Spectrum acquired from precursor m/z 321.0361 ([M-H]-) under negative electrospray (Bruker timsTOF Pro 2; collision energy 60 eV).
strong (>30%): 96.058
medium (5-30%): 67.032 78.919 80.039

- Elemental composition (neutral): C13H15BrN4O
- Give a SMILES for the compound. Cc1cccc(CNC(=O)NCc2cc[nH]n2)c1Br
